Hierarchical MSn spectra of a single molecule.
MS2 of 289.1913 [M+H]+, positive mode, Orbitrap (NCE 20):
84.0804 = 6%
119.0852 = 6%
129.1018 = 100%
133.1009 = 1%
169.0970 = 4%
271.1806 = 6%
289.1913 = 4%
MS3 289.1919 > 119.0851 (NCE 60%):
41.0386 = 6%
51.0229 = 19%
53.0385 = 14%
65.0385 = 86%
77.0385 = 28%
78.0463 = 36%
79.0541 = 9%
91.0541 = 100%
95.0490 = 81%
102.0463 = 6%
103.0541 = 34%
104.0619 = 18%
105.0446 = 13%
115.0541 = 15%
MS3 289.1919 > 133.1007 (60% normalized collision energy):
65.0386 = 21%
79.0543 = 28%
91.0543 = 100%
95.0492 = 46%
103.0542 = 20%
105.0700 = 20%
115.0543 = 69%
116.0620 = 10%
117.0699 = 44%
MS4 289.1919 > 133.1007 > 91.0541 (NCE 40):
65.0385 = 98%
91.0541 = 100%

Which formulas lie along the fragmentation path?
C17H25N2O2+ -(C8H14N2O2)-> C9H11+
C17H25N2O2+ -(C7H12N2O2)-> C10H13+ -(C3H6)-> C7H7+
Q: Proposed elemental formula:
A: C17H24N2O2
Q: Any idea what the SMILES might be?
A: Cc1ccc(CCC(=O)NC2CCCCNC2=O)c(C)c1
